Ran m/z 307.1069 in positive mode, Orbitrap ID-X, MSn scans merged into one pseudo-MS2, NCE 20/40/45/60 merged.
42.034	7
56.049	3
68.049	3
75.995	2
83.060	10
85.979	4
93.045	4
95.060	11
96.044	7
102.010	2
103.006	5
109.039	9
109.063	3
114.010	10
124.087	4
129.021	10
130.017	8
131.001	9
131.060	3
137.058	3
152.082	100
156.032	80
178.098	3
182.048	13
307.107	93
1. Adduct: [M+H]+
2. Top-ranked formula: C13H15ClN6O
3. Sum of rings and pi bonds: 9
4. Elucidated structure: COc1ccnc(N2CCN(c3ncc(Cl)cn3)CC2)n1
